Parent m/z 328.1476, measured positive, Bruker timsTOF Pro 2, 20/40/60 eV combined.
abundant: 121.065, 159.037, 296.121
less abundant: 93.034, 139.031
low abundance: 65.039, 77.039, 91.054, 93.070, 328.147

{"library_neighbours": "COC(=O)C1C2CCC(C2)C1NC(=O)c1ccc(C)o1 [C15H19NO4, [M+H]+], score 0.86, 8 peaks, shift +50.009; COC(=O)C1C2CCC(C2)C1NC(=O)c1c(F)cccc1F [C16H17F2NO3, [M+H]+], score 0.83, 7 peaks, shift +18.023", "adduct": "[M+H]+", "neutral_mass": "327.1394", "formula": "C15H19F2N3O3", "smiles": "COC(=O)C1C2CCC(C2)C1NC(=O)c1cnn(C)c1C(F)F"}
